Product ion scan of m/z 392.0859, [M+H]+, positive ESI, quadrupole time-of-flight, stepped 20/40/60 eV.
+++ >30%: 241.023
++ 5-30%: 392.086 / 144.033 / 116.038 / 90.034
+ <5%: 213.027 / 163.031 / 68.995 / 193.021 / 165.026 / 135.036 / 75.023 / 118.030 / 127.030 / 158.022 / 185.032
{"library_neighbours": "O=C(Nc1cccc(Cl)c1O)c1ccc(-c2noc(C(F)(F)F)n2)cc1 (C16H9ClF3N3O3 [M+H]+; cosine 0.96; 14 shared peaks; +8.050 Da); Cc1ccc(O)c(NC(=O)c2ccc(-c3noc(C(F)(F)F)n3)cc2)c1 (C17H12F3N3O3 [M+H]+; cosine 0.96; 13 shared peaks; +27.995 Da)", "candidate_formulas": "C18H12F3N3O4 (+1.6 ppm), C14H19F5NO2PS (-2.1 ppm), C15H16ClF6NO2 (+3.2 ppm), C13H19ClFN7S2 (-7.6 ppm); 173 CHNOPSFCl formulas within 10 ppm", "formula": "C18H12F3N3O4", "precursor_ion": "C18H13F3N3O4+", "groups": "amide, benzene ring, trifluoromethyl", "smiles": "O=C(Nc1cccc2c1OCCO2)c1ccc(-c2noc(C(F)(F)F)n2)cc1", "name": "N-(2,3-dihydro-1,4-benzodioxin-5-yl)-4-[5-(trifluoromethyl)-1,2,4-oxadiazol-3-yl]benzamide"}
